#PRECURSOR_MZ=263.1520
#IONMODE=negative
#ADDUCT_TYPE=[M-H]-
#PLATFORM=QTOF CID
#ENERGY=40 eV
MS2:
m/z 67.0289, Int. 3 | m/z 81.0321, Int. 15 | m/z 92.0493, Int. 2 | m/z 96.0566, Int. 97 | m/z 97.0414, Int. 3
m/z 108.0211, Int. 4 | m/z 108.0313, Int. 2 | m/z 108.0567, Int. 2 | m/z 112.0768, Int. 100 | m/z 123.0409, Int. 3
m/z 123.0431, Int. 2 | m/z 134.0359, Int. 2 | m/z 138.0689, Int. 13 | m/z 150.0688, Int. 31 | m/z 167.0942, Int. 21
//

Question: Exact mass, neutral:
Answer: 264.1586
Question: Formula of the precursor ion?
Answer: C13H19N4O2-
Question: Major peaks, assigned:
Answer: 167.0942 C7H11N4O-, 150.0688 C7H8N3O-, 138.0689 C6H8N3O-, 112.0768 C6H10NO-, 108.0211 C4H2N3O-, 97.0414 C4H5N2O-, 96.0566 C4H6N3-, 67.0289 C3H3N2-
Question: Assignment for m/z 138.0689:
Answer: C6H8N3O-
Question: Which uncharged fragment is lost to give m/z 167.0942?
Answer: C6H8O
Question: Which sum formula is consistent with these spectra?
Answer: C13H20N4O2
Question: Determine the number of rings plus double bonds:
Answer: 6
Question: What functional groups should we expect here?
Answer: amide, pyrazole
Question: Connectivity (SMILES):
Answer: Cn1cc(NC(=O)CCNC(=O)C2CCCC2)cn1
